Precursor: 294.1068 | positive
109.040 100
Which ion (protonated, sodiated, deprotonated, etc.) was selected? [M+H]+
What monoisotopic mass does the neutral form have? 293.0987
Write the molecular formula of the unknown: C11H14F3N3O3
Peak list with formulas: 109.040 C5H5N2O+
Putative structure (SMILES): C(CC(=O)OCC)(NC(=O)c1ccn(C)n1)C(F)(F)F
Which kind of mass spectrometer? Bruker timsTOF Pro 2
Which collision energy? 60 eV
